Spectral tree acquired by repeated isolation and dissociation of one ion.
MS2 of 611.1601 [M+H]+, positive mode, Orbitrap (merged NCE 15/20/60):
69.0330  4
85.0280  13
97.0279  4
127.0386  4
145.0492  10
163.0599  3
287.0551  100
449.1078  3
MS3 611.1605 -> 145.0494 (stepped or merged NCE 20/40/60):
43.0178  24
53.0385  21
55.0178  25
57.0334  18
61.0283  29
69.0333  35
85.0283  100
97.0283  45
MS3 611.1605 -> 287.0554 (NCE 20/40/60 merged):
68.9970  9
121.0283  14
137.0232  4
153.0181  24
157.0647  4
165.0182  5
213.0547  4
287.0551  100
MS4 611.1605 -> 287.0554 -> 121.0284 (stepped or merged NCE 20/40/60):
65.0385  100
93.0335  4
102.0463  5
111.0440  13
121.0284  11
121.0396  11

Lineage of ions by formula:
C27H31O16+ -(C21H22O12)-> C6H9O4+
C27H31O16+ -(C12H20O10)-> C15H11O6+
formula	C27H30O16
class	Flavonoids
smiles	O=c1c(OC2OC(COC3OC(CO)C(O)C(O)C3O)C(O)C(O)C2O)c(-c2ccc(O)cc2)oc2cc(O)cc(O)c12
name	Kaempferol 3-O-gentiobioside
reported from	Senna alata, Tribulus terrestris, Meconopsis horridula, Meconopsis grandis and others
